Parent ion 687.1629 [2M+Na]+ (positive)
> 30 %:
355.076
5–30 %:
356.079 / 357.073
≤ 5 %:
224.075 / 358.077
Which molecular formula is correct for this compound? C13H20N2O4S2
2D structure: CN(C)S(=O)(=O)c1ccc(CSC2CCCCNC2=O)o1
MS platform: Bruker timsTOF Pro 2
Energy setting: stepped 20/40/60 eV
Collision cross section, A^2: 243.3
